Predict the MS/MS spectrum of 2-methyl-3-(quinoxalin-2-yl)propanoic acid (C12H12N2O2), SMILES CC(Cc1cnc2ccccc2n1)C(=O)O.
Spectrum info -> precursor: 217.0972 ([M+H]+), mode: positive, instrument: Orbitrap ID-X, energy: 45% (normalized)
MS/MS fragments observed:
| m/z | rel. int. |
|---|---|
| 91.0539 | 234 |
| 129.0444 | 71 |
| 143.0601 | 250 |
| 144.0679 | 483 |
| 145.0757 | 881 |
| 147.0549 | 77 |
| 156.0679 | 87 |
| 157.0758 | 105 |
| 158.0836 | 73 |
| 161.0707 | 60 |
| 171.0916 | 999 |
| 172.0994 | 321 |
